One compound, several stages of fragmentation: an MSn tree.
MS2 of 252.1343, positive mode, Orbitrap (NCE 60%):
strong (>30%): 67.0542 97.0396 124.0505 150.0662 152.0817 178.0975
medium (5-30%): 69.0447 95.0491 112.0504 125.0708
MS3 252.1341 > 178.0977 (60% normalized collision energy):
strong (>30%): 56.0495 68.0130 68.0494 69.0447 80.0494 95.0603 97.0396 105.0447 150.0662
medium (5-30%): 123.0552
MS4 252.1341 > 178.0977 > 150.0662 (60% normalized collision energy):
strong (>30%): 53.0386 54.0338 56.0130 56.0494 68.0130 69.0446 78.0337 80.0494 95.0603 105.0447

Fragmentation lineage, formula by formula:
C12H18N3O3+ -(C3H6O2)-> C9H12N3O+ -(C2H4)-> C7H8N3O+
Q: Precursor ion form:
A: [M+H]+
Q: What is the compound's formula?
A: C12H17N3O3
Q: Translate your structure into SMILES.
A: n1ccn(CC)c(=O)c1N1CCC(C(=O)O)CC1
